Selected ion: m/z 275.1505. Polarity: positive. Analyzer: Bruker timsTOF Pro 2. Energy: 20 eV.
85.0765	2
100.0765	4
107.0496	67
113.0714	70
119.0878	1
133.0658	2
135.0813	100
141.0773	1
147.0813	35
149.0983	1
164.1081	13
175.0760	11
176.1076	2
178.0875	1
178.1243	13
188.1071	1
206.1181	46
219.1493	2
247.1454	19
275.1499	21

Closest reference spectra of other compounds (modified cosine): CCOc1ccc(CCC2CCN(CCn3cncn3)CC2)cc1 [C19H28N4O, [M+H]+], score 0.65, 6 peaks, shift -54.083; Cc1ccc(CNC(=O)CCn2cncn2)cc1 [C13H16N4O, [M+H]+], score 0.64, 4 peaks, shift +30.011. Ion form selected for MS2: [M+H]+. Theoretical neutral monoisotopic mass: 274.1430. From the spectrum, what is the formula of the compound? C14H18N4O2. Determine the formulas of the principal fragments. 206.1181 C12H16NO2+; 135.0813 C9H11O+; 107.0496 C7H7O+. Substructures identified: amide; phenol; benzene ring. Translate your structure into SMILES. CC(Cc1ccc(O)cc1)N(C)C(=O)Cn1ccnn1.
